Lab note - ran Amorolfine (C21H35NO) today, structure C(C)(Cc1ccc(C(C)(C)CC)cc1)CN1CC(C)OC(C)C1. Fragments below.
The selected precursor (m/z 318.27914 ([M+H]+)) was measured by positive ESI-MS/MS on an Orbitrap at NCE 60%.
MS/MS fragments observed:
strong (> 30 %) | 91.05388 [C7H7+], 98.09609 [C6H12N+], 105.06954, 132.09311 [C10H12+], 161.13234 [C12H17+]
medium (5–30 %) | 41.03840 [C3H5+], 43.05402 [C3H7+], 71.08518 [C5H11+], 117.06956 [C9H9+], 119.08527 [C9H11+], 130.12239 [C7H16NO+], 133.10099 [C10H13+]
